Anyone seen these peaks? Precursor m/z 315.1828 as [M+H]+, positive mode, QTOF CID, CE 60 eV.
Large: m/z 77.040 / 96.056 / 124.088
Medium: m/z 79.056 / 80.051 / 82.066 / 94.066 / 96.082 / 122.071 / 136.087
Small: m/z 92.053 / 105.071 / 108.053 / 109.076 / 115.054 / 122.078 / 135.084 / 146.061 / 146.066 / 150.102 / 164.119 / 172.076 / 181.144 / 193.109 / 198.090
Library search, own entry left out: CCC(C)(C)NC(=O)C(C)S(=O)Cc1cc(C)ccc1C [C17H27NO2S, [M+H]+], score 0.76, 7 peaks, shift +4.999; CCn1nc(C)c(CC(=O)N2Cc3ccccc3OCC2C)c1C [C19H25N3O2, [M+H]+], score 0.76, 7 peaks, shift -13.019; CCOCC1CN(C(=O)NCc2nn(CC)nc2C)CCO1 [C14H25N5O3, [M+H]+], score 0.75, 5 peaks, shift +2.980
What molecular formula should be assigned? C17H22N4O2
Structurally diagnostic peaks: 77.040 = phenyl
Equivalents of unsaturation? 9
Write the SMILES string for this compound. CCn1cnnc1C1CCN(C(=O)COc2ccccc2)CC1
